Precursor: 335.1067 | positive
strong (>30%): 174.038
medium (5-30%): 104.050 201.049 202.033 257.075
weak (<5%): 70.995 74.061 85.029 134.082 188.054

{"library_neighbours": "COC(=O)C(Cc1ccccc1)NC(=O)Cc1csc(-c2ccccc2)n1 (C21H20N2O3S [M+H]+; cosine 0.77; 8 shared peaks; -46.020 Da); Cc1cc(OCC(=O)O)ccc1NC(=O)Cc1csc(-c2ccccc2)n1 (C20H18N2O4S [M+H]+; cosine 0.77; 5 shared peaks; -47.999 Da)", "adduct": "[M+H]+", "formula": "C16H18N2O4S", "groups": "ester, amide, alcohol, methoxy, benzene ring, thiazole", "smiles": "COC(=O)C(C)(CO)NC(=O)Cc1csc(-c2ccccc2)n1", "instrument": "Bruker timsTOF Pro 2", "collision_energy": "40 eV", "ccs": "178.8"}
